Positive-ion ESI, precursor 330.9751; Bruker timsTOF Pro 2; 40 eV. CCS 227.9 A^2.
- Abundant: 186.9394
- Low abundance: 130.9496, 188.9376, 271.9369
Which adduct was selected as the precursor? [M+H]+. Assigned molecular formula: C11H11BrN2O3S. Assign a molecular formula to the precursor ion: C11H12BrN2O3S+. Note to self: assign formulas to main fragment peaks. 186.9394 C6H4BrO2+, 130.9496 C4H4Br+. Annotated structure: O=C(Nc1nc(COC)cs1)c1oc(Br)cc1C.
